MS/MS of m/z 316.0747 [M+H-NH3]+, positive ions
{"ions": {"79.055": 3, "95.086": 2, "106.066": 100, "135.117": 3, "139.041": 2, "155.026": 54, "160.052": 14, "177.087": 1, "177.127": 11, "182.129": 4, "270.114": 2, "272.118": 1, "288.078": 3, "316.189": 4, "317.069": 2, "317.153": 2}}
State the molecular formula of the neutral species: C17H17ClN2O3
Ion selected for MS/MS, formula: C17H15ClNO3+
Major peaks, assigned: 155.026 C8H8ClO+; 106.066 C7H8N+
Predicted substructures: amide, methoxy, benzene ring, aryl chloride
Enter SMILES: COc1ccc(Cl)cc1CC(=O)NC(C(N)=O)c1ccccc1
Which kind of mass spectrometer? Bruker timsTOF Pro 2
Energy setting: 20 eV
